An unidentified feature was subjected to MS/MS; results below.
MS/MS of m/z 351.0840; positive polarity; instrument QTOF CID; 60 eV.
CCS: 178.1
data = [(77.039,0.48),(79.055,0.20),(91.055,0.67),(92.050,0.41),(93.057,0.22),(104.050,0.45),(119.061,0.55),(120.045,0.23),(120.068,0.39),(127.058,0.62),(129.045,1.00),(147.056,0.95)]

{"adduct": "[M+H]+", "formula": "C16H18N2O3S2", "groups": "lactam, aniline nitrogen, sulfonamide, benzene ring, thiophene", "smiles": "CC(C)(C)c1ccc(S(=O)(=O)Nc2cccc3c2C(=O)NC3)s1"}
